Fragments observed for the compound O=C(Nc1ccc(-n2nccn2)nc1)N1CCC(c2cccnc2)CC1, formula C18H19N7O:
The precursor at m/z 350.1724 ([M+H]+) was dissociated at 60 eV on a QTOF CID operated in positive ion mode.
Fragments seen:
m/z 79.029, Int. 2 (C4H3N2+)
m/z 91.030, Int. 8 (C5H3N2+)
m/z 106.040, Int. 28 (C5H4N3+)
m/z 107.024, Int. 20
m/z 108.083, Int. 2 (C7H10N+)
m/z 119.025, Int. 22 (C6H3N2O+)
m/z 131.073, Int. 5 (C9H9N+)
m/z 134.036, Int. 47 (C6H4N3O+)
m/z 161.046, Int. 100
m/z 163.125, Int. 3 (C10H15N2+)
m/z 188.057, Int. 20 (C8H6N5O+)
Ion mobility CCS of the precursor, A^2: 150.2
